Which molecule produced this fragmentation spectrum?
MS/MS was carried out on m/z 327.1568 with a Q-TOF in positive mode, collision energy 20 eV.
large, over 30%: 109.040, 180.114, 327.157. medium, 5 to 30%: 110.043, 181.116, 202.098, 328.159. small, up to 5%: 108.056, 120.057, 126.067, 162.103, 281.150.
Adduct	[M+H]+
Formula	C16H18N6O2
Smiles	CC(C)C(NC(=O)c1cn(C)cn1)c1nc(-c2cccnc2)no1
